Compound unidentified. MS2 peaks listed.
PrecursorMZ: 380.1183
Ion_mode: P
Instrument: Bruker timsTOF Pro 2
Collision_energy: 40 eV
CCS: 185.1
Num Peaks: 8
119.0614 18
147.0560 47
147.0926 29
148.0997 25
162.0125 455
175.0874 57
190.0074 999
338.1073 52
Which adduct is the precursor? [M+H]+. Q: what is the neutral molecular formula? C19H17N5O2S. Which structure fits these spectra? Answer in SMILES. CC(=O)N1CCCN(C(=O)c2cnc(-c3ncccn3)s2)c2ccccc21. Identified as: 1-{5-[2-(pyrimidin-2-yl)-1,3-thiazole-5-carbonyl]-2,3,4,5-tetrahydro-1H-1,5-benzodiazepin-1-yl}ethan-1-one.
